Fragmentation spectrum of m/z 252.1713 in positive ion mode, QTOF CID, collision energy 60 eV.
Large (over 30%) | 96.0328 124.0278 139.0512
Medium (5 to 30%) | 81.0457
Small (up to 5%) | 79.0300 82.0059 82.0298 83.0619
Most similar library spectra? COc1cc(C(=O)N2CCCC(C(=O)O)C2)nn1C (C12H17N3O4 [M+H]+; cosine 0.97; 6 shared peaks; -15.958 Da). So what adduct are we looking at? [M+H]+. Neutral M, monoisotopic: 251.1634. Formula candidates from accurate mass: C10H22FN3O3 (-2.0 ppm), C13H21N3O2 (+2.6 ppm), C8H22ClN7 (+6.0 ppm); 5 CHNOPSFCl formulas within 10 ppm. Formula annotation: C13H21N3O2. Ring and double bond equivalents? 5. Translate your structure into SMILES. COc1cc(C(=O)N2CC(C(C)(C)C)C2)nn1C.
